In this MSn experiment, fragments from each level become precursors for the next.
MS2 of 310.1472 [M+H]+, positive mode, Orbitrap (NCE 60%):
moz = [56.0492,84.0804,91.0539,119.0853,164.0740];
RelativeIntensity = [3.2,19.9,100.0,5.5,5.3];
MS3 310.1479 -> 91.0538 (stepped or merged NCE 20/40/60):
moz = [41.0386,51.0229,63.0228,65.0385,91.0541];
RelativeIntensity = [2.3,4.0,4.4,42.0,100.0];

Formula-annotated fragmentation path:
C16H24NO3S+ -(C9H17NO3S)-> C7H7+
Composition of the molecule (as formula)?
C16H23NO3S
Structure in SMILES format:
CCC(C(=O)N1CCC(S(C)(=O)=O)CC1)c1ccccc1
